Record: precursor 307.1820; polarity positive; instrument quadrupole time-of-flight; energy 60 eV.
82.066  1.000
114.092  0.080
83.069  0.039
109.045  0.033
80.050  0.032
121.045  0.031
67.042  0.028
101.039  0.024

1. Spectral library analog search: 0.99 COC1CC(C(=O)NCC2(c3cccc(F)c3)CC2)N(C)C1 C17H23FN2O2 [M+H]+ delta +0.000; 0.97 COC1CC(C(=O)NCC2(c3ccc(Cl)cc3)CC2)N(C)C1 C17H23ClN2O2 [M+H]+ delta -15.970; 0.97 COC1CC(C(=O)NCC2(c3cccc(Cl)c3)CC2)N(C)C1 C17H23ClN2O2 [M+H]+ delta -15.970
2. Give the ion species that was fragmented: [M+H]+
3. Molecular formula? C17H23FN2O2
4. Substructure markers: 109.045 = fluorobenzyl
5. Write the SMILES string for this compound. C1(CNC(=O)C2CC(OC)CN2C)(c2ccc(F)cc2)CC1
